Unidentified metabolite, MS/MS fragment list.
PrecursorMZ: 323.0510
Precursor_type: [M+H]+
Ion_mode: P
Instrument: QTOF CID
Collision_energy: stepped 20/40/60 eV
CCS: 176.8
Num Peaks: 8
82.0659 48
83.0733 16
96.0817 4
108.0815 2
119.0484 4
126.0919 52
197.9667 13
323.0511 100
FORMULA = C13H15BrN4O
SMILES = CN1CCC(Cc2nc(-c3cncc(Br)c3)no2)C1
